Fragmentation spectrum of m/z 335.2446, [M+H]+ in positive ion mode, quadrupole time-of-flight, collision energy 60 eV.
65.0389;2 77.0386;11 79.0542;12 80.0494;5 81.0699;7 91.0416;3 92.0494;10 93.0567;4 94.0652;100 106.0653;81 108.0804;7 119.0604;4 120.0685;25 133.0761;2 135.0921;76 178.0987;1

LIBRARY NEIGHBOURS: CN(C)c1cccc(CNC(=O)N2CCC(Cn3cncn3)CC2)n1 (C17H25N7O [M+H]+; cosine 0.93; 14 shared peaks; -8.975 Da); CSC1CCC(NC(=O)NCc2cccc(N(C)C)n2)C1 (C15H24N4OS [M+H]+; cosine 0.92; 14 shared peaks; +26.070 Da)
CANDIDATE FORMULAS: C11H30N10S (-0.7 ppm), C18H30N4O2 (+1.3 ppm), C17H34O6 (+5.3 ppm), C16H29F3N4 (+8.7 ppm), C13H28F2N8 (-9.5 ppm); 14 CHNOPSFCl formulas within 10 ppm
FORMULA: C18H30N4O2
RDBE: 6
SMILES: CC(C)OC1CC(NC(=O)NCc2cccc(N(C)C)n2)C1(C)C
